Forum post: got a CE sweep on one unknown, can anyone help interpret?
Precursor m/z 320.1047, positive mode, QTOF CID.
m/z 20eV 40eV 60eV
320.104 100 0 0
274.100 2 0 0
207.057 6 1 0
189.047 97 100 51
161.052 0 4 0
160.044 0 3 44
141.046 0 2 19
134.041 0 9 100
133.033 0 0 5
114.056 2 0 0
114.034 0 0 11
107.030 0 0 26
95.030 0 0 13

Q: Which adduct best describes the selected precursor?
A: [M+H]+
Q: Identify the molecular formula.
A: C15H14FN3O4
Q: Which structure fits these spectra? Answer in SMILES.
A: O=C(c1ccn(-c2ccc(F)cc2)n1)N1CCC(O)(C(=O)O)C1
